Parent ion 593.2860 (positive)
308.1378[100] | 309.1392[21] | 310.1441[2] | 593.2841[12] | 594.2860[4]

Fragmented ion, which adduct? [2M+Na]+
Best-fit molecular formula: C16H19N3O2
Which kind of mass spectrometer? Bruker timsTOF Pro 2
Which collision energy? 20 eV
CCS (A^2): 253.5
